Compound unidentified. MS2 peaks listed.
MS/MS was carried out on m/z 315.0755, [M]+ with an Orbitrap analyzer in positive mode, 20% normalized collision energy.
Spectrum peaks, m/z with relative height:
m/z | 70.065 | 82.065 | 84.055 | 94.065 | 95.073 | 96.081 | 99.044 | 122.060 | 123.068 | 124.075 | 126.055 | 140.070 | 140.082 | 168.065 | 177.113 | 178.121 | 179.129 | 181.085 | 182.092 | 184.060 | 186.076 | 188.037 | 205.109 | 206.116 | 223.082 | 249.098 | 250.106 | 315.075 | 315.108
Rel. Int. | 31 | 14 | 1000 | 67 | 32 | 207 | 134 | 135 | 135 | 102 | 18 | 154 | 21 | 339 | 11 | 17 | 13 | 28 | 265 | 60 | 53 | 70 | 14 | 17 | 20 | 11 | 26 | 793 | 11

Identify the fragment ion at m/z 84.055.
C3H6N3+
Elemental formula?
C11H15N4O5S+
Groups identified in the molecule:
carboxylic acid; lactam; sulfone
Structure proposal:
C[n+]1ccn(CC2(C)C(C(=O)O)N3C(=O)CC3S2(=O)=O)n1
